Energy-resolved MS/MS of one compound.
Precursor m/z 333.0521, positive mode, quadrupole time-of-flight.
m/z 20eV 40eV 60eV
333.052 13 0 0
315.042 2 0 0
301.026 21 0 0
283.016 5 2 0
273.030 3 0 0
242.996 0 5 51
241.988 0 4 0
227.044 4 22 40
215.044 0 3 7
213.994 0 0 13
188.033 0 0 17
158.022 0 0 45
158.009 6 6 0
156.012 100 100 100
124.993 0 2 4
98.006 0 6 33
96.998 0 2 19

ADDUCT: [M+H]+
FRAGMENTS: 301.026 C12H8F3N2O2S+; 227.044 C10H9F2N2S+; 188.033 C8H5F3NO+; 158.022 C7H3F3N+; 156.012 C6H6NO2S+; 98.006 C4H4NS+; 96.998 C4H3NS+
FORMULA: C13H11F3N2O3S
SMILES: COCc1nc(C(=O)Nc2cc(C(F)(F)F)ccc2O)cs1
